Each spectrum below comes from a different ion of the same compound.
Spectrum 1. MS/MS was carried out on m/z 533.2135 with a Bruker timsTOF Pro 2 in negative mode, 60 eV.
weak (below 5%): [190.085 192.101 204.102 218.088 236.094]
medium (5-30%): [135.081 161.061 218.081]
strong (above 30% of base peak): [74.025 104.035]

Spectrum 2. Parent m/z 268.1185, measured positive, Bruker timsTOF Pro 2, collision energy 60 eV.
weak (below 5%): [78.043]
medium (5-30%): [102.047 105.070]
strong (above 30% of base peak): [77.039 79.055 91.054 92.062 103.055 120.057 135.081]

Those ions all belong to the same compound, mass 267.1104 from 533.2135 as [2M-H]-; 267.1112 from 268.1185 as [M+H]+.
{"formula": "C13H17NO5", "fragments": "from the [M+H]+ precursor, 135.081 C9H11O+; 120.057 C8H8O+; 103.055 C8H7+; 91.054 C7H7+; 77.039 C6H5+", "name": "(2S)-3-hydroxy-2-[2-(3-methoxy-4-methylphenyl)acetamido]propanoic acid", "smiles": "COc1cc(CC(=O)NC(CO)C(=O)O)ccc1C"}
